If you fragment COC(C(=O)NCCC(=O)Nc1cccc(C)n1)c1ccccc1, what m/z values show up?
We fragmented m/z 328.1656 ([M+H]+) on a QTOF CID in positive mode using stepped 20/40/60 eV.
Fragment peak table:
65.039 <4>; 77.039 <6>; 79.054 <7>; 91.055 <21>; 92.050 <44>; 106.065 <6>; 107.050 <6>; 109.076 <86>; 118.065 <37>; 121.065 <43>; 121.076 <13>; 145.076 <37>; 146.060 <36>; 163.087 <100>; 188.071 <9>; 197.108 <13>; 220.097 <27>; 225.103 <11>; 328.166 <49>
